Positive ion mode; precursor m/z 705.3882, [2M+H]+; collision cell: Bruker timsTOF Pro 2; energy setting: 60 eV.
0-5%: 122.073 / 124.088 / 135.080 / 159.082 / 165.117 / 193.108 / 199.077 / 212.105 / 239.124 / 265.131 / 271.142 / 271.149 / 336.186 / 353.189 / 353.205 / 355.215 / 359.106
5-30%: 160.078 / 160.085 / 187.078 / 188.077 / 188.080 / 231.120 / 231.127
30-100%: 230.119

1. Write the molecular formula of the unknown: C20H24N4O2
2. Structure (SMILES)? Cc1ccc2c(CC(=O)N3CCNCC3c3cnn(C)c3)coc2c1C
3. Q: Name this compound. 2-(6,7-dimethyl-1-benzofuran-3-yl)-1-[2-(1-methyl-1H-pyrazol-4-yl)piperazin-1-yl]ethan-1-one
